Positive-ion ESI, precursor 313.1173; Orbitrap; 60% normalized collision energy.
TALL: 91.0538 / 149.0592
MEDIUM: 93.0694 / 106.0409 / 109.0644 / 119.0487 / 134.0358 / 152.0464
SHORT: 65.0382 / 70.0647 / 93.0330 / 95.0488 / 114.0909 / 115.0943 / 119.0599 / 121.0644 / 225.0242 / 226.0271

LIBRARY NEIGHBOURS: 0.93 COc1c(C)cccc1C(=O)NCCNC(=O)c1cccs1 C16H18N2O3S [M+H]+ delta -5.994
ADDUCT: [M+H]+
CANDIDATE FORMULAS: C12H16F4N2O3 (+1.0 ppm), C7H18Cl2N10 (+2.3 ppm), C17H19ClF2O (+2.5 ppm), C17H16N2O4 (-3.2 ppm); 27 CHNOPSFCl formulas within 5 ppm
FORMULA: C17H16N2O4
FRAGMENTS: 149.0592 C9H9O2+; 134.0358 C8H6O2+; 121.0644 C8H9O+; 119.0487 C8H7O+; 109.0644 C7H9O+; 106.0409 C7H6O+; 93.0694 C7H9+; 91.0538 C7H7+
SMILES: c1(NC(=O)c2cccc(C)c2OC)ccc2c(c1)NC(=O)CO2
